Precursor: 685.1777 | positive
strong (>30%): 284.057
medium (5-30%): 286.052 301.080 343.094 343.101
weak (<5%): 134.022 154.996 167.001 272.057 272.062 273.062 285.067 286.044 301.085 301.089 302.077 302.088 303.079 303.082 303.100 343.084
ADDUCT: [2M+H]+
FORMULA: C18H18N2OS2
RDBE: 11
SMILES: CC(=O)NCCc1ccc(-c2csc(-c3ccc(C)cc3)n2)s1
INSTRUMENT: Bruker timsTOF Pro 2
COLLISION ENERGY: 60 eV
CCS: 248.9
